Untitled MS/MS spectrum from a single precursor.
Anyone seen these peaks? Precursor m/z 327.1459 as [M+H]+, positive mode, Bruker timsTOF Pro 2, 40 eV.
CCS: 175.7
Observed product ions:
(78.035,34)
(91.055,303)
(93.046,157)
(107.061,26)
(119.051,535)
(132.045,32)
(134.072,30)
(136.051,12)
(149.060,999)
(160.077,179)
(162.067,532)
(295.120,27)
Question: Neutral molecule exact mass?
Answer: 326.1379
Question: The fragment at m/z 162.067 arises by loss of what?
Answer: C9H11NO2
Question: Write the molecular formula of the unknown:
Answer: C17H18N4O3
Question: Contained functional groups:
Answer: amide; methoxy; benzene ring; pyridine
Question: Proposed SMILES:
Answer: COCc1ccccc1C(=O)NCCn1nc2ccccn2c1=O
